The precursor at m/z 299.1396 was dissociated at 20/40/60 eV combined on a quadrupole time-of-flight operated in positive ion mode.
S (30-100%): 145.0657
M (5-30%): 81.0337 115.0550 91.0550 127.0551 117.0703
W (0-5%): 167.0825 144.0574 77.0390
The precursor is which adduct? [M+H]+. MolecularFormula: C17H18N2O3. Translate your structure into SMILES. Cc1c(CNC(=O)N(C)Cc2ccco2)oc2ccccc12.
